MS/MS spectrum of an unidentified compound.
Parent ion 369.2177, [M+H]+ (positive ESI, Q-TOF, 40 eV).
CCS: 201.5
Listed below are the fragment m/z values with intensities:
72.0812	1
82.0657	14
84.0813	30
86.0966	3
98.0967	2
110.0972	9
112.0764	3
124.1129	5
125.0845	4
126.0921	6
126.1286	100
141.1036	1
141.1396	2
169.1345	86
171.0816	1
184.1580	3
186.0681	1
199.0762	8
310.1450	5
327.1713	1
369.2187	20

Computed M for [M+H]+: 369.2177 - 1.0073 = 368.2104
Filtering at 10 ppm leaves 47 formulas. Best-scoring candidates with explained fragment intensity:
C22H28N2O3 +1.2 ppm, 100%
C12H26F2N8O3 +2.3 ppm, 99%
C14H32N4O5S +2.9 ppm, 97%
C17H29ClN6O +3.5 ppm, 99%
Formula C22H28N2O3 matches the most product ion signal (+1.2 ppm, 10 rings plus double bonds).
Diagnostic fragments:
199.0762 C13H11O2+, loss of C9H18N2O
169.1345 C9H17N2O+, loss of C13H12O2
126.1286 C8H16N+, loss of C14H13NO3
126.0921 C7H12NO+, loss of C15H17NO2
110.0972 C7H12N+, loss of C15H17NO3
84.0813 C5H10N+, loss of C17H19NO3; tetrahydropyridinium (piperidine type)
82.0657 C5H8N+, loss of C17H21NO3
The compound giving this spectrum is 2-(4-phenoxyphenoxy)-N-[1-(propan-2-yl)piperidin-4-yl]acetamide, C22H28N2O3, SMILES CC(C)N1CCC(NC(=O)COc2ccc(Oc3ccccc3)cc2)CC1.
